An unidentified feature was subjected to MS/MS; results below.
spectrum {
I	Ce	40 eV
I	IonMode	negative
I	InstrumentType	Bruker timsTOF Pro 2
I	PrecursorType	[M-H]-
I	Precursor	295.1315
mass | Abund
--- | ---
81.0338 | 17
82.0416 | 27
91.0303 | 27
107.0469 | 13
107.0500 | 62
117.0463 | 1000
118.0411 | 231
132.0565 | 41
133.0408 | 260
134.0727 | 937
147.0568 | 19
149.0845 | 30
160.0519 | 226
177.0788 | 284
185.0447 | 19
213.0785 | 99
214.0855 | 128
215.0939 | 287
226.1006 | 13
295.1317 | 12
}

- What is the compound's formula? C15H16N6O
- Substructures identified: amide; pyridine; piperidine; imidazole
- What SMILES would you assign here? O=C(c1ccc2nccn2c1)N1CCCCC1c1nc[nH]n1
- Best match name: 1-{imidazo[1,2-a]pyridine-6-carbonyl}-2-(1H-1,2,4-triazol-3-yl)piperidine
